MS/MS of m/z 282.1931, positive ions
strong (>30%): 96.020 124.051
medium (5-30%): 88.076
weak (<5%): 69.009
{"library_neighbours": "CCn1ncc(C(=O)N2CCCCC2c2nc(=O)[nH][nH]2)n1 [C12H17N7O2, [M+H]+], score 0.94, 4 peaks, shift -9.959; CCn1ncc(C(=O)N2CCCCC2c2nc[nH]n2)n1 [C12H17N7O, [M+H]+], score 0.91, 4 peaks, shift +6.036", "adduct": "[M+H]+", "formula": "C13H23N5O2", "precursor_ion": "C13H24N5O2+", "smiles": "CCn1ncc(C(=O)NCC(C)(C)N2CCOCC2)n1", "instrument": "Bruker timsTOF Pro 2", "collision_energy": "60 eV", "ccs": "167.2"}
